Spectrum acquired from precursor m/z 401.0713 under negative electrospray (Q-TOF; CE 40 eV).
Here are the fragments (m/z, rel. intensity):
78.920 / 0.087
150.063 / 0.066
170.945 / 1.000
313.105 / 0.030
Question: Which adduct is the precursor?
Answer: [M+HCOO]-
Question: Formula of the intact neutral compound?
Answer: C15H21BrN2O3
Question: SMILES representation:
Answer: O=C(NCC(O)COc1ccccc1Br)C1CCNCC1
